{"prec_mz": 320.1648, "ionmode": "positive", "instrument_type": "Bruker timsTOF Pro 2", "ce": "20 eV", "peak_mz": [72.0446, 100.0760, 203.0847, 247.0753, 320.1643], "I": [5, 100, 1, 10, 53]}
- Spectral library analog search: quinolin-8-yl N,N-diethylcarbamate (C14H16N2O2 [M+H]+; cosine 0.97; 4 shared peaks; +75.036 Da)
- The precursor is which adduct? [M+H]+
- Empirical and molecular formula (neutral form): C13H25N3O4S
- Neutral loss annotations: C4H11N (diethylamine) to 247.0753
- Propose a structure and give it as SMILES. N(CC)(CC)C(=O)NC1CS(=O)(=O)CC1N1CCOCC1
